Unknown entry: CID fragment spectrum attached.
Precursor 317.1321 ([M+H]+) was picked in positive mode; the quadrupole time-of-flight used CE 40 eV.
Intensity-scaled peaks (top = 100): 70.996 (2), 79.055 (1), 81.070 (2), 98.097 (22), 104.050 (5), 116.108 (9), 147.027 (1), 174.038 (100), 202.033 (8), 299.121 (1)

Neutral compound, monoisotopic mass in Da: 316.1245. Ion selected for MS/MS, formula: C17H21N2O2S+. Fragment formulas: 174.038 C10H8NS+; 116.108 C6H14NO+; 98.097 C6H12N+. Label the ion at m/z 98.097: C6H12N+. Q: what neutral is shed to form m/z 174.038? C7H13NO2. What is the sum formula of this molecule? C17H20N2O2S. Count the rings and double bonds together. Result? 9. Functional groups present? amide, alcohol, benzene ring, thiazole. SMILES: O=C(Cc1csc(-c2ccccc2)n1)N1CCCC(O)CC1.
